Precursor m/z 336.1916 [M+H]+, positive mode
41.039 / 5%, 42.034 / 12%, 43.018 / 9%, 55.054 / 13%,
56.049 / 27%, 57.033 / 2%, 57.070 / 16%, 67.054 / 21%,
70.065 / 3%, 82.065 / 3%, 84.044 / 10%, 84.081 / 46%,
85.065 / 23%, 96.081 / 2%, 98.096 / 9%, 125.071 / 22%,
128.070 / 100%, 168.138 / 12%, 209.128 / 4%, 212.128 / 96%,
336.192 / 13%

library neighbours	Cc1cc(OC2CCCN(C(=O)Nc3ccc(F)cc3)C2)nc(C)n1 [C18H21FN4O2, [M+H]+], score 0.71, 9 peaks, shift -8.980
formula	C17H25N3O4
precursor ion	C17H26N3O4+
fragments	212.128 C11H18NO3+, 128.070 C6H10NO2+, 84.081 C5H10N+
smiles	Cc1cc(OC2CCCN(C(=O)OC3CCOCC3)C2)nc(C)n1
instrument	Orbitrap ID-X, MSn scans merged into one pseudo-MS2
collision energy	merged NCE 15/20/40/60
